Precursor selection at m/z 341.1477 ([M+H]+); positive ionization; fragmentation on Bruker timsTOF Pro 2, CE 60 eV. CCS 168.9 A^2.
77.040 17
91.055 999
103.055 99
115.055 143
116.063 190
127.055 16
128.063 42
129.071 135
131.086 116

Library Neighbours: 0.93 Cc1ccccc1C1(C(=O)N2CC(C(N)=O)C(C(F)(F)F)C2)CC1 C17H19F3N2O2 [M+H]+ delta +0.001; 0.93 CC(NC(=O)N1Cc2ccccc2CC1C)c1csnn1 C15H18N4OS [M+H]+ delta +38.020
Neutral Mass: 340.1399
Formula: C17H19F3N2O2
Smiles: NC(=O)C1CN(C(=O)C2(Cc3ccccc3)CC2)CC1C(F)(F)F
